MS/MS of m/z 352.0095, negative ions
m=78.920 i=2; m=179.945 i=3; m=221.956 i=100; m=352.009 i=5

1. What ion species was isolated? [M-H]-
2. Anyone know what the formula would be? C17H12BrN3O
3. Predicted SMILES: C(Nc1ccc(C#N)cc1)c1ncc(-c2cccc(Br)c2)o1
4. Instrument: Bruker timsTOF Pro 2
5. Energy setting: 20 eV
6. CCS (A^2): 180.8
